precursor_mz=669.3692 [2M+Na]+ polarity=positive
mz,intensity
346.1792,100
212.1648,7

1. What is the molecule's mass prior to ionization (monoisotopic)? 323.1897
2. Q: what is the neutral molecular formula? C18H26FNO3
3. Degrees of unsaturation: 6
4. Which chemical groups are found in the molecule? amide, benzene ring, aryl fluoride
5. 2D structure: CC(C)N(C(=O)CCCOc1ccccc1F)C1CCOCC1
6. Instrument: Bruker timsTOF Pro 2
7. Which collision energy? stepped 20/40/60 eV
8. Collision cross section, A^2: 246.8
